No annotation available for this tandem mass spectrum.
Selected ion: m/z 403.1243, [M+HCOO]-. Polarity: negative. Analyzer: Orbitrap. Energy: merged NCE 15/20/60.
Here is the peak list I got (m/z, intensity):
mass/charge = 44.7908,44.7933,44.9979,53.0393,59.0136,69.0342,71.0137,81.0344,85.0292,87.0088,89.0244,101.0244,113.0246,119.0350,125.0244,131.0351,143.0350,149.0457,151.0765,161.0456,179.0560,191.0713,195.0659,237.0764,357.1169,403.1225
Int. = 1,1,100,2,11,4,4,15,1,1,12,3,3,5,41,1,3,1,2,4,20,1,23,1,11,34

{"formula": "C16H22O9", "name": "Sweroside", "smiles": "C=CC1C(OC2OC(CO)C(O)C(O)C2O)OC=C2C(=O)OCCC21", "reported_from": "Swertia japonica, Lonicera japonica, Gentiana lutea, among others"}
